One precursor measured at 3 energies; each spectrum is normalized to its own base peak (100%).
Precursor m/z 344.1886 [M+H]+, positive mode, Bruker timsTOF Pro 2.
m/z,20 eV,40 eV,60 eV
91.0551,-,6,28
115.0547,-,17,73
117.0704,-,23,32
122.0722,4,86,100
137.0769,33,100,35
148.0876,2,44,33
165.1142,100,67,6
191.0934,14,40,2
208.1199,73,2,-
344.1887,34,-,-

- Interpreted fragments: 208.1199 C9H14N5O+; 191.0934 C9H11N4O+; 137.0769 C9H10F+; 117.0704 C9H9+; 115.0547 C9H7+
- Write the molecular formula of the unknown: C18H22FN5O
- Structure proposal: Cc1ccc(C(C)NC(=O)N2CCN(c3cccnn3)CC2)cc1F
